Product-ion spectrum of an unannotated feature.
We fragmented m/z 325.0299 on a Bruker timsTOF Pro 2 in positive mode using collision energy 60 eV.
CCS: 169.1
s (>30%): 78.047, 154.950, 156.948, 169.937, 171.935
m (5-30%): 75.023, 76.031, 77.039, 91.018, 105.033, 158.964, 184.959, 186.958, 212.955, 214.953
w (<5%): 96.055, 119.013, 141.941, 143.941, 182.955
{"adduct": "[M+H]+", "formula": "C12H13BrN4O2", "smiles": "COc1ccc(C(=O)NCc2ncnn2C)cc1Br", "name": "3-bromo-4-methoxy-N-[(1-methyl-1H-1,2,4-triazol-5-yl)methyl]benzamide"}
